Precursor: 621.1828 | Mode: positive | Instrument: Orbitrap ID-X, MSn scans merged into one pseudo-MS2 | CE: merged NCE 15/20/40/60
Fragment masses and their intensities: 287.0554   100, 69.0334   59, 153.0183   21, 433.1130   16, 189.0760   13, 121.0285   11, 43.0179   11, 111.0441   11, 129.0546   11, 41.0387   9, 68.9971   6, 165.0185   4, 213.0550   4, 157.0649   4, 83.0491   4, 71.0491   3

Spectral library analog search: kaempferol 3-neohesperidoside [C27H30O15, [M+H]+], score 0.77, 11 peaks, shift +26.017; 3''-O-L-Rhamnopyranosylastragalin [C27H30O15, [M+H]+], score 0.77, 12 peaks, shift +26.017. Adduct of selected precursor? [M+H]+. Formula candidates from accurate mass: C32H23ClF2N10 (-1.4 ppm), C25H37ClF4N2O5S2 (-2.1 ppm), C29H32O15 (+2.3 ppm), C22H34ClF4N6O4PS (+5.0 ppm); 491 CHNOPSFCl formulas within 5 ppm. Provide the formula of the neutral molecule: C29H32O15. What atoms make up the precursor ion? C29H33O15+. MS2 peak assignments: 433.1130 C21H21O10+; 287.0554 C15H11O6+; 189.0760 C8H13O5+; 153.0183 C7H5O4+; 121.0285 C7H5O2+; 111.0441 C6H7O2+; 69.0334 C4H5O+; 43.0179 C2H3O+. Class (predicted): Flavonoids / Flavonoid glycosides. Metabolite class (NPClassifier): Shikimates and Phenylpropanoids > Flavonoids > Flavonols. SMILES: CC(=O)OC1C(C)OC(Oc2c(-c3ccc(O)cc3)oc3cc(OC4OC(C)C(O)C(O)C4O)cc(O)c3c2=O)C(O)C1O. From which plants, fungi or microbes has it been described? Epimedium sutchuenense, Dryopteris crassirhizoma.
